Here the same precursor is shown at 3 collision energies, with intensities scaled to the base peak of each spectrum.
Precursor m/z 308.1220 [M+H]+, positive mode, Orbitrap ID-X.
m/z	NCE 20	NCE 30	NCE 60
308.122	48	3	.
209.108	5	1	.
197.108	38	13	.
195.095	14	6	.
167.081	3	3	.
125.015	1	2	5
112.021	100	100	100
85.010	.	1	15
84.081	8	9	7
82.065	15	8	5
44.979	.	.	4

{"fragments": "197.108 C10H14FN2O+; 195.095 C10H15N2S+; 112.021 C5H6NS+; 82.065 C5H8N+", "formula": "C15H18FN3OS", "smiles": "Cc1ncsc1CN1CCC(COc2ccc(F)cn2)C1", "name": "5-fluoro-2-({1-[(4-methyl-1,3-thiazol-5-yl)methyl]pyrrolidin-3-yl}methoxy)pyridine"}
